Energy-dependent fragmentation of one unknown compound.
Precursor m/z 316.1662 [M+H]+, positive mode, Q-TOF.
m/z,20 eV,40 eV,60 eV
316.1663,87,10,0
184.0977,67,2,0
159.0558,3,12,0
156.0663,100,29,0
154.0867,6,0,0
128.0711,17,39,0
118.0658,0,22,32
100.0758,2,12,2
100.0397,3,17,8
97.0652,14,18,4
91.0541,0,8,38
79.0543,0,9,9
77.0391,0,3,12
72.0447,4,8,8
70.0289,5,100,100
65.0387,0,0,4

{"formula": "C17H21N3O3", "smiles": "Cc1ccc(-c2noc(N3CCOC4(CCOCC4)C3)n2)cc1"}
